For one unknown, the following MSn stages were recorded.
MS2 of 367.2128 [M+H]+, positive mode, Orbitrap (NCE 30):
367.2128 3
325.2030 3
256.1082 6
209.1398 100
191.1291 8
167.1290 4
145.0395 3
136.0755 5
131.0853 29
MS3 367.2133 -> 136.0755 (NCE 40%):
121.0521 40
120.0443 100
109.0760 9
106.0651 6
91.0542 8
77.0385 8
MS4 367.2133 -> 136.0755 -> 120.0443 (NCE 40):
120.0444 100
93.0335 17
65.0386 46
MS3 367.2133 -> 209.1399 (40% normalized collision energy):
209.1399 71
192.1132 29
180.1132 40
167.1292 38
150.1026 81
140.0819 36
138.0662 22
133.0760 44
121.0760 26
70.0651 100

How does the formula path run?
C21H27N4O2+ -(C13H17N3O)-> C8H10NO+ -(CH4)-> C7H6NO+
C21H27N4O2+ -(C11H10O)-> C10H17N4O+
Question: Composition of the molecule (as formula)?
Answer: C21H26N4O2
Question: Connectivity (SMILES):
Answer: CC(=O)Nc1cn[nH]c1C1CCCN(C(=O)C2CCCc3ccccc32)C1
Question: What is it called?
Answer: N-{3-[1-(1,2,3,4-tetrahydronaphthalene-1-carbonyl)piperidin-3-yl]-1H-pyrazol-4-yl}acetamide
